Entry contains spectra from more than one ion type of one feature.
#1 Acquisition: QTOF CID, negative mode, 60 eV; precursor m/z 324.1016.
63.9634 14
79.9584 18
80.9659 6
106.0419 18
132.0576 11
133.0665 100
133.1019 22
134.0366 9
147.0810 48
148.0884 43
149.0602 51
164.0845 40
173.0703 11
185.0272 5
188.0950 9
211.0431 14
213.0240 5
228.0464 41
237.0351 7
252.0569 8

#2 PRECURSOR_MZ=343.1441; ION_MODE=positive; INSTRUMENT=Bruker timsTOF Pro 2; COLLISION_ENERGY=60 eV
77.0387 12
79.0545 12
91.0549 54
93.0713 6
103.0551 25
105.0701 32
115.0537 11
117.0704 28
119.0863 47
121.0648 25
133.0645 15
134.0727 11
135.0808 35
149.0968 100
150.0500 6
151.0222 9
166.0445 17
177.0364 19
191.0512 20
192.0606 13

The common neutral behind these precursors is 325.1089 from 324.1016 as [M-H]-; 325.1103 from 343.1441 as [M+NH4]+.
Formula	C14H19N3O4S
Fragments	from the [M-H]- precursor, 211.0431 C10H11O3S-; 147.0810 C10H11O-; 133.1019 C10H13-; 79.9584 O3S-; 63.9634 O2S-
Smiles	COc1cc(C(C)C)c(S(=O)(=O)Nc2nonc2C)cc1C
Name	4-methoxy-5-methyl-N-(4-methyl-1,2,5-oxadiazol-3-yl)-2-(propan-2-yl)benzene-1-sulfonamide
